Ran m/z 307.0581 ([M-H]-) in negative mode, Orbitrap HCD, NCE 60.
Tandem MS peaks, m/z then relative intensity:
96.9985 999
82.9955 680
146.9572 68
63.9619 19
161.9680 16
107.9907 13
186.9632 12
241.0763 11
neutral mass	308.0653
precursor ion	C14H15N2O2S2-
formula	C14H16N2O2S2
smiles	CCCN=C(NS(=O)(=O)c1cccs1)c1ccccc1
name	N-[phenyl(propylamino)methylene]-2-thiophenesulfonamide
